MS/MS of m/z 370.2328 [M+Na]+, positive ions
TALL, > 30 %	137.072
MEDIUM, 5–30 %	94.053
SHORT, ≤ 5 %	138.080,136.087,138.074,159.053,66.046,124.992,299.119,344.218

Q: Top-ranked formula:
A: C17H29N7O
Q: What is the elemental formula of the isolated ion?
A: C17H29N7NaO+
Q: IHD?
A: 7
Q: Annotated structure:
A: CCCCn1nnnc1CNC(=O)c1cc(C(C)C)n(C(C)(C)C)n1
Q: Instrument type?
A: Bruker timsTOF Pro 2
Q: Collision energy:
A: 60 eV
Q: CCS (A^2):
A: 202.8
